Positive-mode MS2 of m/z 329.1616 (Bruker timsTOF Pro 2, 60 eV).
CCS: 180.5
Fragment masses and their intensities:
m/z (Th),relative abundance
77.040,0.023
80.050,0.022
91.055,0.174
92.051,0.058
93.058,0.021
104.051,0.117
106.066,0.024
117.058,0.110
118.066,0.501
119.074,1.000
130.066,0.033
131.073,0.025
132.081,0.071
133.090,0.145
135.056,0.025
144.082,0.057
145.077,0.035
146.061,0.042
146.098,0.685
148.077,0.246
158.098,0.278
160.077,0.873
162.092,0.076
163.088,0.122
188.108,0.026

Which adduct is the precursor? [M+H]+. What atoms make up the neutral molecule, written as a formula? C17H20N4O3. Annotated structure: c1(OC2COCC2NC(=O)c2ccnc(C3CC3)c2)cnn(C)c1.
